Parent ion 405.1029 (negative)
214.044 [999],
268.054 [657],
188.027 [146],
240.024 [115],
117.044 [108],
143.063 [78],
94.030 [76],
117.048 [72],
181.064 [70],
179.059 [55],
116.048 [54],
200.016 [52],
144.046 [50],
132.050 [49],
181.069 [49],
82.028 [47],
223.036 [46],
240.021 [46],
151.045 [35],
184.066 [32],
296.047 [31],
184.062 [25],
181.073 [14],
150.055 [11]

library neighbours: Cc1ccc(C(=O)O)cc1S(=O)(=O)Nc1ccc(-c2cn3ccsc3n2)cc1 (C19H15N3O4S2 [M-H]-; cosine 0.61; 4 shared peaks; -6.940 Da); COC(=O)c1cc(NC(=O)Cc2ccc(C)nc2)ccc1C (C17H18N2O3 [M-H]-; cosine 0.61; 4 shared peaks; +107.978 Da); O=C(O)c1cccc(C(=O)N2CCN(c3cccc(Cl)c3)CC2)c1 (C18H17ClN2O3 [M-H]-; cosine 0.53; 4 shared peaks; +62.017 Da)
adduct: [M-H]-
formula: C21H18N4O3S
precursor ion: C21H17N4O3S-
fragments: 268.054 C14H10N3OS-, 240.024 C12H6N3OS-, 214.044 C11H8N3S-
name: 1-[(furan-2-yl)methyl]-N-(4-{imidazo[2,1-b][1,3]thiazol-6-yl}phenyl)-5-oxopyrrolidine-3-carboxamide
smiles: c1(CN2CC(C(=O)Nc3ccc(-c4cn5ccsc5n4)cc3)CC2=O)ccco1
instrument: Bruker timsTOF Pro 2
collision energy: 60 eV
ccs: 210.9
